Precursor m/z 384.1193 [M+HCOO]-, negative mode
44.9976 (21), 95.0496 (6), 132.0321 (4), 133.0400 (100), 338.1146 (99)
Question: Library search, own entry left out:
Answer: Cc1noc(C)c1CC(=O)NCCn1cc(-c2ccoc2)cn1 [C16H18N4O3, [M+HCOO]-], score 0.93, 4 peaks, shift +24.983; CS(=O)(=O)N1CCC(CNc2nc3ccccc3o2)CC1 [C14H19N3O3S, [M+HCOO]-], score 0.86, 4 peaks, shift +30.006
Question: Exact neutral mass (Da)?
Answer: 339.1219
Question: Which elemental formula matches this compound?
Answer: C18H17N3O4
Question: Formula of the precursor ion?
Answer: C19H18N3O6-
Question: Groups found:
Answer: ester; amide; methoxy; benzene ring; furan; pyrazole
Question: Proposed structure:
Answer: n1cc(-c2ccco2)cn1CCNC(=O)c1ccc(C(=O)OC)cc1
Question: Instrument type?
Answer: Orbitrap ID-X
Question: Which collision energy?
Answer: stepped or merged NCE 15/20/60
